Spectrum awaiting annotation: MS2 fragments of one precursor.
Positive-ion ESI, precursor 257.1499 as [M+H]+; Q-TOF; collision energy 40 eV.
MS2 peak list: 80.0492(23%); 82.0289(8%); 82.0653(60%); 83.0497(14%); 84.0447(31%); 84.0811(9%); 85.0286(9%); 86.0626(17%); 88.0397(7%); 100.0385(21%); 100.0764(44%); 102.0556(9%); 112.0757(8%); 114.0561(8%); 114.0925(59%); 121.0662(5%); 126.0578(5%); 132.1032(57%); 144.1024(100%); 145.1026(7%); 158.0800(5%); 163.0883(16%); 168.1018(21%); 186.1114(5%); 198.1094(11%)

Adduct [M+H]+ -> M = 257.1499 - 1.0073 = 256.1426 Da
Tolerance 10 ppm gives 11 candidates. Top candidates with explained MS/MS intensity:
C12H20N2O4 +1.2 ppm, 90%
C13H16N6 -4.0 ppm, 26%
C10H17FN6O -8.4 ppm, 79%
m/z 132.1032 fits C6H14NO2+ from C12H20N2O4 but has no sub-formula in C10H17FN6O.
Best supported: C12H20N2O4, mass error +1.2 ppm, RDBE 4.
Taking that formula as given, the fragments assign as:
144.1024 C7H14NO2+, loss of C5H7NO2
132.1032 C6H14NO2+, loss of C6H7NO2
114.0925 C6H12NO+, loss of C6H9NO3
100.0764 C5H10NO+, loss of C7H11NO3
84.0447 C4H6NO+, loss of C8H15NO3
82.0653 C5H8N+, loss of C7H13NO4
80.0492 C5H6N+, loss of C7H15NO4
Fragment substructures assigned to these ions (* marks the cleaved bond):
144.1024 *CC1CC(OC)CN1C(*)=O
132.1032 *N1CC(OC)CC1CO
114.0925 *CC1CC(OC)CN1*
100.0764 *C1CN(C(C)=O)C1
The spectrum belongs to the C12H20N2O4 compound C1C(C(=O)N2CC(OC)CC2CO)CN1C(C)=O.
